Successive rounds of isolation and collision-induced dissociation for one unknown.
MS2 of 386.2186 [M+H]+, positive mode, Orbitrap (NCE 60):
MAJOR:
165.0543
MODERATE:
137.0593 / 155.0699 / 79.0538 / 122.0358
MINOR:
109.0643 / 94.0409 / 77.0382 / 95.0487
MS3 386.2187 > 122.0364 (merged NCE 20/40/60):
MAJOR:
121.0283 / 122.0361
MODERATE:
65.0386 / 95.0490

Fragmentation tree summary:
C20H28N5O3+ -(C13H22N5O)-> C7H6O2+
Q: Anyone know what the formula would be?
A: C20H27N5O3
Q: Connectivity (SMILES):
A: N(CC)c1cc(C)nc(N2CCN(C(=O)c3ccc(OC)c(OC)c3)CC2)n1
Q: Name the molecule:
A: 2-[4-(3,4-dimethoxybenzoyl)piperazin-1-yl]-N-ethyl-6-methylpyrimidin-4-amine
